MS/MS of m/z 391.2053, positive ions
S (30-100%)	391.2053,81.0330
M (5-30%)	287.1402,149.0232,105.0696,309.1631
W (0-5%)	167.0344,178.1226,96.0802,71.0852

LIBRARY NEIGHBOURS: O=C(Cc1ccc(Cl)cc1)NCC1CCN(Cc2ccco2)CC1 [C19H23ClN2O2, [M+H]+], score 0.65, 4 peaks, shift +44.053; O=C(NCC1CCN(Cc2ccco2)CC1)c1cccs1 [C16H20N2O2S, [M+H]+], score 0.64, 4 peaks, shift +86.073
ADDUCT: [M+H]+
FORMULA: C21H30N2O3S
FRAGMENTS: 309.1631 C16H25N2O2S+, 178.1226 C11H16NO+, 96.0802 C6H10N+, 81.0330 C5H5O+, 71.0852 C5H11+
SMILES: Cc1cc(C)c(C)c(S(=O)(=O)NCC2CCN(Cc3ccco3)CC2)c1C
INSTRUMENT: Orbitrap ID-X
COLLISION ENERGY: NCE 20%
